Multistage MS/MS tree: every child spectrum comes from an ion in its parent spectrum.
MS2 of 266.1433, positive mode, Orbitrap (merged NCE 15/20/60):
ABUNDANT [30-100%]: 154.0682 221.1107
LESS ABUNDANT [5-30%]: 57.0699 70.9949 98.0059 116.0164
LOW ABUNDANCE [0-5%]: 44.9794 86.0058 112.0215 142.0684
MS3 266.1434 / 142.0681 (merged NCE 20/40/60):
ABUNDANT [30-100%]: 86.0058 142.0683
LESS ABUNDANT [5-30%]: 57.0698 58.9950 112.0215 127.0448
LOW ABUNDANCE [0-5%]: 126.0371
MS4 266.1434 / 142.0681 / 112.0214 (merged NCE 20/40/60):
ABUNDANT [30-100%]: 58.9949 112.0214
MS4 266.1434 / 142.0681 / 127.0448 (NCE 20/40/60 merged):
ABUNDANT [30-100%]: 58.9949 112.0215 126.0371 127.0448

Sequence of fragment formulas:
C12H20N5S+, minus C5H8N4 gives C7H12NS+, minus C2H6 gives C5H6NS+
C12H20N5S+, minus C5H8N4 gives C7H12NS+, minus CH3 gives C6H9NS+
- What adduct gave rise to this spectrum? [M+H]+
- State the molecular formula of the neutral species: C12H19N5S
- Inferred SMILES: CC(N)c1cn(Cc2csc(C(C)(C)C)n2)nn1
